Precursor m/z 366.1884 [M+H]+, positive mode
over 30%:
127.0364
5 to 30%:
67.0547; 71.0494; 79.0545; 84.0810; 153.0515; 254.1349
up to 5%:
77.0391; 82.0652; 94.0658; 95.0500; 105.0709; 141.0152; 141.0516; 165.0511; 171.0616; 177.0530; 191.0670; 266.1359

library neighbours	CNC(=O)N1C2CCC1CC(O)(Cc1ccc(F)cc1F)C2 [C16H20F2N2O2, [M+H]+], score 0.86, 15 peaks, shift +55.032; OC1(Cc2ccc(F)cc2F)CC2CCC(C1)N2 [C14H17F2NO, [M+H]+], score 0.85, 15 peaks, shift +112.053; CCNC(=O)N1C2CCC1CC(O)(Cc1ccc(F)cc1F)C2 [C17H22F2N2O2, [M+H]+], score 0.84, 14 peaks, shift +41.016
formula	C20H25F2NO3
diagnostic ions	84.0810 = tetrahydropyridinium (piperidine type)
smiles	O=C(O)CC1(CN2C3CCC2CC(O)(Cc2ccc(F)cc2F)C3)CC1
instrument	Bruker timsTOF Pro 2
collision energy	60 eV
ccs	182.2
